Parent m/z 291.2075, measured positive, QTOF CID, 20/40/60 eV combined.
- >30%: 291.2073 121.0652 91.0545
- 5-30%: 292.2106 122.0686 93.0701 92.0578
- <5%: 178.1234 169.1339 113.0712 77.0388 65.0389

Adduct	[M+H]+
Diagnostic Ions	91.0545 = benzyl/tropylium
Formula	C17H26N2O2
Smiles	COc1ccccc1CN(C)C1CCN(C(C)(C)C)C1=O
Name	1-tert-butyl-3-{[(2-methoxyphenyl)methyl](methyl)amino}pyrrolidin-2-one
